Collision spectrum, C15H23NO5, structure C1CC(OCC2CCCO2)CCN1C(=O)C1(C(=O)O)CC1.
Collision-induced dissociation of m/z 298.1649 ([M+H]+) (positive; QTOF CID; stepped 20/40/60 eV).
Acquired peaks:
m/z 196.0977 (100) = C10H14NO3+
m/z 142.0505 (72) = C6H8NO3+
m/z 178.0870 (56) = C10H12NO2+
m/z 113.0242 (45) = C5H5O3+
m/z 298.1657 (42) = C15H24NO5+
m/z 84.0819 (22) = C5H10N+
m/z 95.0136 (20) = C5H3O2+
m/z 97.0294 (15) = C5H5O2+
CCS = 163.6
